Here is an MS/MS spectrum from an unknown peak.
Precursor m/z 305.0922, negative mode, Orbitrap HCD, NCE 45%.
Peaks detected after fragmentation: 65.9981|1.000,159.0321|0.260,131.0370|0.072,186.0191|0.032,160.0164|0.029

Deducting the [M-H]- adduct from the precursor gives 305.0922 + 1.0073 = 306.0995 Da.
At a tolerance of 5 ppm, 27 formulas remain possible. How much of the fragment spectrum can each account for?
C8H12F2N8O3 -1.8 ppm, 100%
C18H14N2O3 -3.2 ppm, 100%
C9H16FN6O3P -3.5 ppm, 100%
Tied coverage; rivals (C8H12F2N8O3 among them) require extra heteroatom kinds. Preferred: C18H14N2O3, -3.2 ppm, RDBE 13.
Breaking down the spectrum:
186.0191 C10H4NO3-, loss of C8H9N
159.0321 C9H5NO2-, loss of C9H8NO
131.0370 C8H5NO-, loss of C10H8NO2
Bond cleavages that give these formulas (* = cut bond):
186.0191 *C(=O)C(C#N)=Cc1ccc(O)c(O)c1
159.0321 *C(C#N)=Cc1ccc(O)c(O)c1
The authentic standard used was Tyrphostin AG 528, C18H14N2O3, SMILES N#CC(=Cc1ccc(O)c(O)c1)C(=O)N1CCc2ccccc21.
What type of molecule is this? Phenylpropanoids and polyketides > Cinnamic acids and derivatives > Hydroxycinnamic acids and derivatives
